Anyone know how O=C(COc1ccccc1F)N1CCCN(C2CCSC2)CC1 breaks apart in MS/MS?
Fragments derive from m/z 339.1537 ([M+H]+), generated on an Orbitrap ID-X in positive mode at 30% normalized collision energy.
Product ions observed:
STRONG [> 30 %]: 87.0261,253.1349,339.1537. MEDIUM [5–30 %]: 210.0925. WEAK [≤ 5 %]: 99.0915,187.1262,101.1072,58.0650.
